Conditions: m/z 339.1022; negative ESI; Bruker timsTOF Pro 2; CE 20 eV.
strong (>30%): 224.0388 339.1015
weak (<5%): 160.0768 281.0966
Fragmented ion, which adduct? [M-H]-
Formula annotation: C15H20N2O5S
Q: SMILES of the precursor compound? CCCN(CC(=O)O)S(=O)(=O)c1ccc2c(c1)CCCC(=O)N2
Compound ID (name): 2-(N-propyl-2-oxo-2,3,4,5-tetrahydro-1H-1-benzazepine-7-sulfonamido)acetic acid
